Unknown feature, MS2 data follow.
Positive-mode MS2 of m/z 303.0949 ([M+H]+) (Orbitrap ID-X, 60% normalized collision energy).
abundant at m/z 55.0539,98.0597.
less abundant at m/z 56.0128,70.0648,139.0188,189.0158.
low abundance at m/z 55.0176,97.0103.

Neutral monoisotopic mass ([M+H]+): 303.0949 - 1.0073 = 302.0876 Da
Formula: C13H13F3N2O3, -0.7 ppm, RDBE 7 (one of 27 candidates at 5 ppm).
Product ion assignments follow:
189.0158 C8H4F3O2+, loss of C5H10N2O
98.0597 C5H8NO+, loss of C8H6F3NO2
70.0648 C4H8N+, loss of C9H6F3NO3; pyrrolinium (proline/pyrrolidine immonium)
56.0128 C2H2NO+, loss of C11H12F3NO2
55.0539 C4H7+, loss of C9H7F3N2O3
55.0176 C3H3O+, loss of C10H11F3N2O2
Rough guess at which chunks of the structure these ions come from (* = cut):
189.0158 *C1(C(F)(F)F)Oc2ccccc2O1
98.0597 *C(=O)N1CCCC1
70.0648 *N1CCCC1
55.0539 *CCCC*
Structure: O=C(NC1(C(F)(F)F)Oc2ccccc2O1)N1CCCC1 (C13H13F3N2O3).
